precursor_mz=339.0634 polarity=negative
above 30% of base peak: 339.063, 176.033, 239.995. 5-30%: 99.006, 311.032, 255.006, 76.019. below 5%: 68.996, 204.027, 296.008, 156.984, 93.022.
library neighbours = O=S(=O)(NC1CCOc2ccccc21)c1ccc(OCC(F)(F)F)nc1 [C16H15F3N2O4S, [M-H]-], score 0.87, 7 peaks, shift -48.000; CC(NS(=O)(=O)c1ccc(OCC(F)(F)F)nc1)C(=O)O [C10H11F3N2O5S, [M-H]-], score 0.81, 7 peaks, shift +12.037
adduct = [M-H]-
neutral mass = 340.0705
candidate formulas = C12H15F3N2O4S (+0.6 ppm), C16H17ClO6 (-2.0 ppm), C12H18FO8P (-4.9 ppm); 114 CHNOPSFCl formulas within 10 ppm
formula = C12H15F3N2O4S
fragments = 239.995 C7H5F3NO3S-; 176.033 C7H5F3NO-; 99.006 C2H2F3O-
smiles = O=S(=O)(NC1(CO)CCC1)c1ccc(OCC(F)(F)F)nc1
instrument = Bruker timsTOF Pro 2
collision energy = stepped 20/40/60 eV
ccs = 173.0
